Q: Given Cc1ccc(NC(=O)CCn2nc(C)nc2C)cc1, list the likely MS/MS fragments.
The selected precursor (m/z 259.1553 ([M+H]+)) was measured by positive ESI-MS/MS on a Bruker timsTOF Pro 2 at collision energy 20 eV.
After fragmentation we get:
major [above 30% of base peak]: 98.072, 162.092, 259.156
moderate [5-30%]: 106.065, 134.061, 152.082
minor [below 5%]: 144.081
Collision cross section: 165.1
